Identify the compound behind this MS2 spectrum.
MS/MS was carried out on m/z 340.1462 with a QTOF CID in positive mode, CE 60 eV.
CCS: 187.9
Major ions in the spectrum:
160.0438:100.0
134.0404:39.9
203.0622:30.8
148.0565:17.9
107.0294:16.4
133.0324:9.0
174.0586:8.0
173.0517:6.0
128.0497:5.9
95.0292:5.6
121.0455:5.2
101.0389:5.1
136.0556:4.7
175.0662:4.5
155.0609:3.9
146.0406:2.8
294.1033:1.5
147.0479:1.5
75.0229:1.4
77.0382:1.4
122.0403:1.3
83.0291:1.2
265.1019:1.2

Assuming [M+H]+, what neutral mass results? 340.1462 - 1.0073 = 339.1389 Da.
Elemental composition C19H18FN3O2 (+1.8 ppm, RDBE 12), picked from 50 formulas within 10 ppm.
Diagnostic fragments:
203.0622 C11H8FN2O+, loss of C8H11NO
175.0662 C10H8FN2+, loss of C9H11NO2
174.0586 C10H7FN2+, loss of C9H12NO2
173.0517 C10H6FN2+, loss of C9H13NO2
160.0438 C9H5FN2+, loss of C10H14NO2
101.0389 C8H5+, loss of C11H14FN3O2
95.0292 C6H4F+, loss of C13H15N3O2
Fragment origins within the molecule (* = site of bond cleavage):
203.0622 *C(=O)c1cc(C)n(-c2ccc(F)cc2)n1
175.0662 *c1cc(C)n(-c2ccc(F)cc2)n1
174.0586 *c1cc(C)n(-c2ccc(F)cc2)n1
173.0517 *c1cc(C)n(-c2ccc(F)cc2)n1
So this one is N-(4-ethoxyphenyl)-1-(4-fluorophenyl)-5-methyl-1H-pyrazole-3-carboxamide, C19H18FN3O2, with SMILES CCOc1ccc(NC(=O)c2cc(C)n(-c3ccc(F)cc3)n2)cc1.
